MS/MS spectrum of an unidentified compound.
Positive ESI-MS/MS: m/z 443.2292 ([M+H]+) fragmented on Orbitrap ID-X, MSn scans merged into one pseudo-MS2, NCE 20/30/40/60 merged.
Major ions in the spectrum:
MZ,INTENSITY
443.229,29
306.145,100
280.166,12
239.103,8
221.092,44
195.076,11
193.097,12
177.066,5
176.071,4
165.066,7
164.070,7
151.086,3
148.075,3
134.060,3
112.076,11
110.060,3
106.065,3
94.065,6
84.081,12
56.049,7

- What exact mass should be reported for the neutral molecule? 442.2216
- Main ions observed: 306.145 C15H20N3O4+, 280.166 C14H22N3O3+, 221.092 C11H13N2O3+
- Label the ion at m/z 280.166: C14H22N3O3+
- Which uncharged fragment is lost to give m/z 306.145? C8H11NO
- What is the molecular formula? C23H30N4O5
- How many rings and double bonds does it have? 11
- Proposed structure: COc1ccc(NC(=O)N2CCC(c3nc(C(=O)N4CCOCC4)c(C)o3)CC2)c(C)c1
- Identified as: N-(4-METHOXY-2-METHYLPHENYL)-4-[5-METHYL-4-(MORPHOLINE-4-CARBONYL)-1,3-OXAZOL-2-YL]PIPERIDINE-1-CARBOXAMIDE
